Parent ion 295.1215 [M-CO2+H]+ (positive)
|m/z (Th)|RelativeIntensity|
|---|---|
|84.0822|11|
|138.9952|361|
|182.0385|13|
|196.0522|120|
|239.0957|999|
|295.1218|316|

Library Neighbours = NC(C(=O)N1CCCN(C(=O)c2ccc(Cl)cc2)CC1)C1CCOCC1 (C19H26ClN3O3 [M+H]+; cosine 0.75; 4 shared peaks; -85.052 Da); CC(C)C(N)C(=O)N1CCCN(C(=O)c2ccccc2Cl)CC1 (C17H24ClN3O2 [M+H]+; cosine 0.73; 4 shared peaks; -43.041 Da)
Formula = C16H19ClN2O4
Precursor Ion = C15H20ClN2O2+
Fragments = 239.0957 C12H16ClN2O+, 196.0522 C10H11ClNO+, 138.9952 C7H4ClO+
Smiles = CC(C(=O)O)C(=O)N1CCCN(C(=O)c2ccccc2Cl)CC1
Instrument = Bruker timsTOF Pro 2
Collision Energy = 20 eV
Ccs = 160.3
